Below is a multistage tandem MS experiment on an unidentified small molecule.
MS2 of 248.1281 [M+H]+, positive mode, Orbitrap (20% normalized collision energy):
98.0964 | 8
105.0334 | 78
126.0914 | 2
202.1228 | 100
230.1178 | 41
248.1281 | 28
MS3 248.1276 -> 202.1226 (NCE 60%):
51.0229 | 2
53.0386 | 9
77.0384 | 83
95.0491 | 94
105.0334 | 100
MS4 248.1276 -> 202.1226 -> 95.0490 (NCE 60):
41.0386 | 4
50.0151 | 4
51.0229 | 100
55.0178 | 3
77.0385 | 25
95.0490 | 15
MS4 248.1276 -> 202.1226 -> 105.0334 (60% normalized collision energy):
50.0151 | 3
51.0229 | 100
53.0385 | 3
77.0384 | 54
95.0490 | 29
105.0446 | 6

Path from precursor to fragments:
C14H18NO3+ -(CH2O2)-> C13H16NO+ -(C7H9N)-> C6H7O+
C14H18NO3+ -(CH2O2)-> C13H16NO+ -(C6H11N)-> C7H5O+
Formula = C14H17NO3
Smiles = c1ccccc1C(=O)N1CCCC(C)(C(=O)O)C1
Name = 1-benzoyl-3-methylpiperidine-3-carboxylic acid
